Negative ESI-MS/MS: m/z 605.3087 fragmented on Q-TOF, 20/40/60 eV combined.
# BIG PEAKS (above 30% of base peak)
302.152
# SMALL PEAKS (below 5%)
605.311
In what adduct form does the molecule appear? [2M-H]-. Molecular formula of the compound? C16H21N3O3. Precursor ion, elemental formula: C32H41N6O6-.
